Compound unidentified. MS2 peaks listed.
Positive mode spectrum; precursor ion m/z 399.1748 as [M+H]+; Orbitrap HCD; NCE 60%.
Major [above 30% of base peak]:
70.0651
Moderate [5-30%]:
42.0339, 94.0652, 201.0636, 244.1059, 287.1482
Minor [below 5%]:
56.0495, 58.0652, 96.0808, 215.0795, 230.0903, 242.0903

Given [M+H]+, one obtains M = 399.1748 - 1.0073 = 398.1675 Da.
Elemental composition C17H21F3N6O2 (-0.7 ppm, RDBE 9), picked from 61 formulas within 5 ppm.
Fragment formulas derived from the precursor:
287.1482 C13H18F3N4+, loss of C4H4N2O2
244.1059 C11H13F3N3+, loss of C6H9N3O2
201.0636 C9H8F3N2+, loss of C8H14N4O2
96.0808 C6H10N+, loss of C11H12F3N5O2
94.0652 C6H8N+, loss of C11H14F3N5O2
70.0651 C4H8N+, loss of C13H14F3N5O2
56.0495 C3H6N+, loss of C14H16F3N5O2
42.0339 C2H4N+, loss of C15H18F3N5O2
Everything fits O=C(CN1CCC(c2nc(C(F)(F)F)n3c2CNCC3)CC1)Nc1ccon1, a C17H21F3N6O2 molecule.
